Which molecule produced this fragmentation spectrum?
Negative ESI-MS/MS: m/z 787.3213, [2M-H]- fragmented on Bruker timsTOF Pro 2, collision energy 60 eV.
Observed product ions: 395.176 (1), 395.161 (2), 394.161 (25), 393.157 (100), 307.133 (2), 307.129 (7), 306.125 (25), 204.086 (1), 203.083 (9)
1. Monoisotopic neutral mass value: 394.1641
2. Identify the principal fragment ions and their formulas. 393.157 C21H21N4O4-; 203.083 C11H11N2O2-
3. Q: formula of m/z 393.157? C21H21N4O4-
4. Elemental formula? C21H22N4O4
5. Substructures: amide, methoxy, benzene ring
6. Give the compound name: 3-[5-(methoxymethyl)-1,3,4-oxadiazol-2-yl]-N-[4-(propylcarbamoyl)phenyl]benzamide
7. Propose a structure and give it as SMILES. CCCNC(=O)c1ccc(NC(=O)c2cccc(-c3nnc(COC)o3)c2)cc1
